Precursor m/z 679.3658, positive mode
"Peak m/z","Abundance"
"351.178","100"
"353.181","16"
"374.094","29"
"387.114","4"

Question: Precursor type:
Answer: [2M+Na]+
Question: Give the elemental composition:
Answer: C18H24N4O2
Question: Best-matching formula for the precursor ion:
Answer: C36H48N8NaO4+
Question: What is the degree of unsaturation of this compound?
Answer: 9
Question: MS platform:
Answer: Bruker timsTOF Pro 2
Question: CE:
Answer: 20/40/60 eV combined
Question: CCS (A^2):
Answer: 248.1
